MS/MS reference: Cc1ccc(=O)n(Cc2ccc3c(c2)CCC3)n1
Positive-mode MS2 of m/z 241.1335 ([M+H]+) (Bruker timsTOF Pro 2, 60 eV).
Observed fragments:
Abundant (above 30% of base peak) at m/z 91.054 [C7H7+]; 115.055 [C9H7+]; 116.062 [C9H8+].
Less abundant (5-30%) at m/z 77.038 [C6H5+]; 103.054 [C8H7+]; 105.070 [C8H9+]; 128.062; 129.070 [C10H9+]; 131.086 [C10H11+].
Low abundance (below 5%) at m/z 65.039; 79.054; 89.038 [C7H5+]; 127.055.
CCS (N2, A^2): 154.9
